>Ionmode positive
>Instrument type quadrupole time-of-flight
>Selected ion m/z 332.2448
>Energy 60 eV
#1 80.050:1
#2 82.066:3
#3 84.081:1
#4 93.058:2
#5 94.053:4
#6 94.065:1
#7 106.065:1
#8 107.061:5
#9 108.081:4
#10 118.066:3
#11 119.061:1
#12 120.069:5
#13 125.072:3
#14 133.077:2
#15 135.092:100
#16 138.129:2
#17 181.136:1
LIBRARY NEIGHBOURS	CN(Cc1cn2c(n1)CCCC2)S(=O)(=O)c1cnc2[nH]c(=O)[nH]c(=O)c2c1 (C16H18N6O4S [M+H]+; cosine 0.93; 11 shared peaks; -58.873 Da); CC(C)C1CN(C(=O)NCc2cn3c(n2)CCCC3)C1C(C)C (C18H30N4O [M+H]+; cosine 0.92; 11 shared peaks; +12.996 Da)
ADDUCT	[M+H]+
CANDIDATE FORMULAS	C18H29N5O (+0.9 ppm), C18H37NS2 (+2.4 ppm), C15H33N5OS (-9.2 ppm); 9 CHNOPSFCl formulas within 10 ppm
FORMULA	C18H29N5O
SMILES	C=C(C)CN1CCC(NC(=O)NCc2cn3c(n2)CCCC3)CC1
